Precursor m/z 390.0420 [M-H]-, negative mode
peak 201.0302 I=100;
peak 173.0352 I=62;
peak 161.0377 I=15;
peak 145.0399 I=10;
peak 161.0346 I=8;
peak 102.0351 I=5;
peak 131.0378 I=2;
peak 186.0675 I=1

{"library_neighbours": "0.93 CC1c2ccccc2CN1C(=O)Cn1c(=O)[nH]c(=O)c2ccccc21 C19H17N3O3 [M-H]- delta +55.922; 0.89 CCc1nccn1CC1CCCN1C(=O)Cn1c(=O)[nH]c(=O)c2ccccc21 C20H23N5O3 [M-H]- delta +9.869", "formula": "C18H15Cl2N3O3", "precursor_ion": "C18H14Cl2N3O3-", "fragments": "201.0302 C10H5N2O3-; 173.0352 C9H5N2O2-; 161.0346 C8H5N2O2-; 145.0399 C8H5N2O-", "smiles": "CN(Cc1ccc(Cl)c(Cl)c1)C(=O)Cn1c(=O)[nH]c(=O)c2ccccc21", "name": "N-[(3,4-dichlorophenyl)methyl]-2-(2,4-dioxo-1,2,3,4-tetrahydroquinazolin-1-yl)-N-methylacetamide", "instrument": "Bruker timsTOF Pro 2", "collision_energy": "40 eV", "ccs": "182.3"}
